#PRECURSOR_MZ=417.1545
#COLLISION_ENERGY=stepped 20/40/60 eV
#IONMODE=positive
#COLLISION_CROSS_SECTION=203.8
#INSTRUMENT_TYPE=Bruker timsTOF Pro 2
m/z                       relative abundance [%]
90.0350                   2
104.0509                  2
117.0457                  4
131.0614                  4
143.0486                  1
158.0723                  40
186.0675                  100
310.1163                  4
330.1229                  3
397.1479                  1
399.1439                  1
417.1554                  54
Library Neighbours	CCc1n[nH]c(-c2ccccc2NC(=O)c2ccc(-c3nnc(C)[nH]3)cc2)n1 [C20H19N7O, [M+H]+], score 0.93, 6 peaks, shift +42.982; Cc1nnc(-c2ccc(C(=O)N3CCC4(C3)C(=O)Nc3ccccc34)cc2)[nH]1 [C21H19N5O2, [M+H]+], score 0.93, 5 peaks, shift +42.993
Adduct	[M+H]+
Formula	C21H19F3N4O2
Groups	amide, benzene ring, morpholine, trifluoromethyl
Smiles	C1COC(c2ccc(C(F)(F)F)cc2)CN1C(=O)c1ccc(-c2ncn(C)n2)cc1
Name	4-[4-(1-methyl-1H-1,2,4-triazol-3-yl)benzoyl]-2-[4-(trifluoromethyl)phenyl]morpholine
